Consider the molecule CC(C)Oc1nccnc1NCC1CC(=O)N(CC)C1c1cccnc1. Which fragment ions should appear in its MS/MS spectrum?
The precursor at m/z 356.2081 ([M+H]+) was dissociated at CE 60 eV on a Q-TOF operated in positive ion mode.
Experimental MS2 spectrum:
69.046 8 <C3H5N2+>
79.030 10 <C4H3N2+>
80.050 5 <C5H6N+>
91.055 6
92.050 18 <C6H6N+>
97.041 39 <C4H5N2O+>
107.061 4 <C6H7N2+>
117.058 26 <C8H7N+>
118.066 100 <C8H8N+>
120.082 13 <C8H10N+>
124.051 98 <C5H6N3O+>
130.066 28 <C9H8N+>
132.082 11 <C9H10N+>
133.064 7
135.092 6 <C8H11N2+>
146.062 25 <C9H8NO+>
147.058 5 <C8H7N2O+>
157.077 6 <C10H9N2+>
191.119 20 <C11H15N2O+>
196.087 4 <C12H10N3+>
CCS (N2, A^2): 190.1
